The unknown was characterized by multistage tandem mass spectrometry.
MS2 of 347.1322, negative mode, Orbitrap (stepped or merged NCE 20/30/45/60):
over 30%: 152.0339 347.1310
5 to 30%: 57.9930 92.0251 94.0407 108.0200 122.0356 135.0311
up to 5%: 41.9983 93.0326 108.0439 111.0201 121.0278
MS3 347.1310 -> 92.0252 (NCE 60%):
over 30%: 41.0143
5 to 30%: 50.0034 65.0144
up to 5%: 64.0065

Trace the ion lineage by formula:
C17H17F2N4O2- -(C13H15F2NO2)-> C4H2N3-
{"adduct": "[M-H]-", "formula": "C17H18F2N4O2", "class": "Organoheterocyclic compounds > Diazines > Pyrimidines and pyrimidine derivatives", "smiles": "O=C(NO)c1cnc(NC2(c3ccccc3)CCC(F)(F)CC2)nc1"}
